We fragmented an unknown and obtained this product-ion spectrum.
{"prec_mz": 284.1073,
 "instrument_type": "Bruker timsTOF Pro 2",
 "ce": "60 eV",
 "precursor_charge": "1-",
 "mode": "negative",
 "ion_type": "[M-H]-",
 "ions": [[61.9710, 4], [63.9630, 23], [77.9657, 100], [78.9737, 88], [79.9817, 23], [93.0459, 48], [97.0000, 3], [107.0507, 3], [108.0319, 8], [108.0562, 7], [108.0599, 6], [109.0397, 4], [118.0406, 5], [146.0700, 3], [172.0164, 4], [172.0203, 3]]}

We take [M-H]-, so the intact neutral weighs 284.1073 + 1.0073 = 285.1146 Da.
At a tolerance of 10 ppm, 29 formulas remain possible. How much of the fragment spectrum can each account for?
C12H19N3O3S -0.5 ppm, 99%
C9H20FN3O4S -4.5 ppm, 79%
C11H24ClNO3S -6.9 ppm, 89%
The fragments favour C12H19N3O3S (-0.5 ppm; RDBE 5).
Peak-by-peak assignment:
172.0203 C5H6N3O2S-, loss of C7H12O
93.0459 C5H5N2-, loss of C7H13NO3S
79.9817 H2NO2S-, loss of C12H16N2O
78.9737 HNO2S-, loss of C12H17N2O
77.9657 NO2S-, loss of C12H18N2O
63.9630 O2S-, loss of C12H18N3O
61.9710 NOS-, loss of C12H18N2O2
Note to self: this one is N1(c2ncccc2S(N)(=O)=O)CCCC(C)(O)CC1, C12H19N3O3S.
